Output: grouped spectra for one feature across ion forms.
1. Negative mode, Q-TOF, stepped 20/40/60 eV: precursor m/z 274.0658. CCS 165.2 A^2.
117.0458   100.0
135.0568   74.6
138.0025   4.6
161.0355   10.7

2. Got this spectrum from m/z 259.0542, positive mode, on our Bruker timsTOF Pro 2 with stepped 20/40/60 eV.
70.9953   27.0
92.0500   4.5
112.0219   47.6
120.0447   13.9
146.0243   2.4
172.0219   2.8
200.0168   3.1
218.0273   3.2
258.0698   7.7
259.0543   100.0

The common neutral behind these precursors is 275.0731 from 274.0658 as [M-H]-; 275.0735 from 259.0542 as [M+H-NH3]+.
{"formula": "C13H13N3O2S", "fragments": "from the [M+H-NH3]+ precursor, 200.0168 C11H6NOS+; 120.0447 C7H6NO+; 112.0219 C5H6NS+; 92.0500 C6H6N+", "smiles": "Cc1nc(CC(=O)Nc2ccccc2C(N)=O)cs1"}
